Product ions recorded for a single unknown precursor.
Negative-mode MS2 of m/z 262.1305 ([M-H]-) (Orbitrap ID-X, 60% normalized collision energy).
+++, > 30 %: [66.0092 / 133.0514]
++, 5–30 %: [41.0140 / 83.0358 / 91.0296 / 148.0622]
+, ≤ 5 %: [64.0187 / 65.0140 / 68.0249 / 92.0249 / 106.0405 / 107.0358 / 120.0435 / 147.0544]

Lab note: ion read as [M-H]-, so M = 262.1305 + 1.0073 = 263.1378 Da.
Only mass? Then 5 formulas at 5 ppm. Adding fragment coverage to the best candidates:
C7H18ClN9 +1.5 ppm, 42%
C12H17N5O2 -1.7 ppm, 100%
C7H17F4N5O +3.2 ppm, 1%
C12H17N5O2 explains the most fragment signal, so it is taken as the formula (-1.7 ppm, 7 rings plus double bonds).
Assigned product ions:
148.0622 C6H6N5-, loss of C6H10O2
133.0514 C6H5N4-, loss of C6H11NO2
The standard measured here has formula C12H17N5O2 and structure CCCCC(Nc1cc(C)nc2ncnn12)C(=O)O.
